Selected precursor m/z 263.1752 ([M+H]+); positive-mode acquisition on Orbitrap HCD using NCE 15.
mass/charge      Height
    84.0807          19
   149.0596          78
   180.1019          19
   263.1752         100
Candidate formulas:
C15H22N2O2 (-0.8 ppm), C10H23ClN6 (+2.5 ppm), C8H22N8S (-3.4 ppm)
Which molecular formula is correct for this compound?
C15H22N2O2
Parent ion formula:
C15H23N2O2+
Assign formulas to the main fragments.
180.1019 C10H14NO2+; 149.0596 C9H9O2+; 84.0807 C5H10N+
Informative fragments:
84.0807 = tetrahydropyridinium (piperidine type)
Elucidated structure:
CCOc1ccc(C(=O)N(C)C2CCNCC2)cc1
Substance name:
4-ethoxy-N-methyl-N-piperidin-4-ylbenzamide
